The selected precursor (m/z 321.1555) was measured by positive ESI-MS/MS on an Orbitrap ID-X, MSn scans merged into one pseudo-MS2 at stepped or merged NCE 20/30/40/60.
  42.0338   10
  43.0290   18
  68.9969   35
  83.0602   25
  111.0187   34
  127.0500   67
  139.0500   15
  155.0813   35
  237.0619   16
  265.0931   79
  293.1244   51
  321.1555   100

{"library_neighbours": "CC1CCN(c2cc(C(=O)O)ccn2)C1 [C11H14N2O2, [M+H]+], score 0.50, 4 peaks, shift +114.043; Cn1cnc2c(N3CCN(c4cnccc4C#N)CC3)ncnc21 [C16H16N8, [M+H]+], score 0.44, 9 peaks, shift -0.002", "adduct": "[M+H]+", "neutral_mass": "320.1485", "formula": "C15H20N4O4", "precursor_ion": "C15H21N4O4+", "fragments": "293.1244 C13H17N4O4+; 265.0931 C11H13N4O4+; 155.0813 C7H11N2O2+; 139.0500 C6H7N2O2+; 127.0500 C5H7N2O2+; 83.0602 C4H7N2+", "smiles": "CCOC(=O)c1cnn(-c2nc(OCC)cc(OCC)n2)c1C"}
